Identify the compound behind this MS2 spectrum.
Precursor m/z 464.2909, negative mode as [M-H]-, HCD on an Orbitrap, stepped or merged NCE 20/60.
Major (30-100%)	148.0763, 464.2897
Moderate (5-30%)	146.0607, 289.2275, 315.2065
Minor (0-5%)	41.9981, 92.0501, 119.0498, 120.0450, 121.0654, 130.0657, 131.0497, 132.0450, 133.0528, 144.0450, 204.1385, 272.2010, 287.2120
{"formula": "C28H39N3O3", "name": "JDTic", "smiles": "CC(C)C(CN1CCC(C)(c2cccc(O)c2)C(C)C1)NC(=O)C1Cc2ccc(O)cc2CN1"}
